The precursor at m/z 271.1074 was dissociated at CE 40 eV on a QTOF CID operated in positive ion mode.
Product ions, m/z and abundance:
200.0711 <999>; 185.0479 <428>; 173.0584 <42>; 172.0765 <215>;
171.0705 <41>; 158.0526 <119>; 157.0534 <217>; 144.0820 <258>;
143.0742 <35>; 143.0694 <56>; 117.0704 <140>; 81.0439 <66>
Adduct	[M+H-CH3OH]+
Formula	C16H18N2O4
Smiles	COC(=O)CCNC(=O)c1c[nH]cc1-c1cccc(OC)c1
